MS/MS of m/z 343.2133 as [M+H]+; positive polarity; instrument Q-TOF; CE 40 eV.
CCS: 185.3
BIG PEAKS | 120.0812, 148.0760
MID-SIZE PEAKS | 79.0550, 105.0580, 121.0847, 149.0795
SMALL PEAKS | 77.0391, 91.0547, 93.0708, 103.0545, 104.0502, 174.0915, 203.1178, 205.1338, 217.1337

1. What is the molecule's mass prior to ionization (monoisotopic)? 342.2056
2. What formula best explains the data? C19H26N4O2
3. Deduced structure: Cc1cc(CN2CCCN(C(=O)c3cccc(N(C)C)c3)CC2)no1
